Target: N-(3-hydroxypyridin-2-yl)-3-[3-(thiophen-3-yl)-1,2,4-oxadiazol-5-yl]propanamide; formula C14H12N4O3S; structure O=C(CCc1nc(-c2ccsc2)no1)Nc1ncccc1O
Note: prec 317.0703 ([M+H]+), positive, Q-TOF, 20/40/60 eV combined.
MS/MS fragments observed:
111.0560, 100.0 "C5H7N2O+"; 136.0221, 26.5; 147.0560, 34.3 "C8H7N2O+"; 165.0667, 43.2 "C8H9N2O2+"; 179.0281, 86.0 "C8H7N2OS+"; 193.0618, 21.6; 207.0232, 40.0 "C9H7N2O2S+"; 317.0709, 44.6 "C14H13N4O3S+"
Ion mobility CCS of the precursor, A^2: 168.1
